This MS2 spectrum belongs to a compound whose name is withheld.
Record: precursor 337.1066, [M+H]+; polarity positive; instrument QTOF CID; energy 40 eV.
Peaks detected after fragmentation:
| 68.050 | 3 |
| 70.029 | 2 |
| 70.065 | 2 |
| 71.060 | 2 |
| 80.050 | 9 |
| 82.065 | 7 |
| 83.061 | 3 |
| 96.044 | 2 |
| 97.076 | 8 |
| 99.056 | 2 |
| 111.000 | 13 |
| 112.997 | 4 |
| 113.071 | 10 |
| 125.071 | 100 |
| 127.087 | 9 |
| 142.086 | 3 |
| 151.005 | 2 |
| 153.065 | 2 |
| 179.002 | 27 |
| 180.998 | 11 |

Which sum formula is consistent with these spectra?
C15H17ClN4O3
What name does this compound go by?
1-{4-[3-(3-chlorophenyl)-1,2,4-oxadiazol-5-yl]piperazin-1-yl}-2-methoxyethan-1-one
Identify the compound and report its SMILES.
COCC(=O)N1CCN(c2nc(-c3cccc(Cl)c3)no2)CC1
